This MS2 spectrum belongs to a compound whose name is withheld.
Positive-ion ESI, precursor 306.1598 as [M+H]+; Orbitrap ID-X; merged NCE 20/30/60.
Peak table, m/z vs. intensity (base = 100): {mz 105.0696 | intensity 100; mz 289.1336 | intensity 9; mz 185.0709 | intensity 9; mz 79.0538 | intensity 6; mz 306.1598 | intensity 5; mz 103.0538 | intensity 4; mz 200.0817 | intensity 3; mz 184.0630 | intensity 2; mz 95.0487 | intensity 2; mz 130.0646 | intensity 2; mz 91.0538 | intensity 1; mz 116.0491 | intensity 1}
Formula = C19H19N3O
Smiles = Cc1ccc(CNCc2cccc(Oc3ncccn3)c2)cc1
